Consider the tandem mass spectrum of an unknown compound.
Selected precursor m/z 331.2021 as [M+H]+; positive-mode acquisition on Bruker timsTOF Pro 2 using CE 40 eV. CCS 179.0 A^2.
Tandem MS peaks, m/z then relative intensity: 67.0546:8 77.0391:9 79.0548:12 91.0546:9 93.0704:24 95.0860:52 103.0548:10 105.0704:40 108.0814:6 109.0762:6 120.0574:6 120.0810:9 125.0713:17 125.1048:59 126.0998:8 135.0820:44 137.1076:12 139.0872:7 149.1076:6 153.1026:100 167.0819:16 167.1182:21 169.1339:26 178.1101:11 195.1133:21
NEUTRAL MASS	330.1943
PRECURSOR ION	C19H27N2O3+
FRAGMENTS	169.1339 C9H17N2O+; 153.1026 C8H13N2O+; 135.0820 C9H11O+; 105.0704 C8H9+; 95.0860 C7H11+
FORMULA	C19H26N2O3
RDBE	8
GROUPS	methoxy, benzene ring
SMILES	CCc1ccccc1OCc1nc(C2(COC)CCCCC2)no1
NAME	5-[(2-ethylphenoxy)methyl]-3-[1-(methoxymethyl)cyclohexyl]-1,2,4-oxadiazole
